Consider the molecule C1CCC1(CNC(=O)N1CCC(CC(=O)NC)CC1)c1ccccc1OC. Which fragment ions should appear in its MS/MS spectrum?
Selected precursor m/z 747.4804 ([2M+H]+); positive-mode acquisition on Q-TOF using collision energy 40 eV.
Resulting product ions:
'126.0921' '51' [C7H12NO+] | '157.1342' '242' [C8H17N2O+] | '183.1128' '29' [C9H15N2O2+] | '374.2442' '999' [C21H32N3O3+]
